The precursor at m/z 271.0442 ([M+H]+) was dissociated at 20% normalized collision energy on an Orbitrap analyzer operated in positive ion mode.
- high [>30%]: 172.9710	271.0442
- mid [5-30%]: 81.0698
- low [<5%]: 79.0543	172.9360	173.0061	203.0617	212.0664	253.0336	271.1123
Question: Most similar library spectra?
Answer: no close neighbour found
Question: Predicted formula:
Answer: C11H15BrN2O
Question: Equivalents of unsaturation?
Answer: 5
Question: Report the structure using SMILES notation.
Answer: C1(Nc2ccc(Br)cn2)CCC(O)CC1
Question: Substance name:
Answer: (1r,4r)-4-((5-bromopyridin-2-yl)amino)cyclohexanol
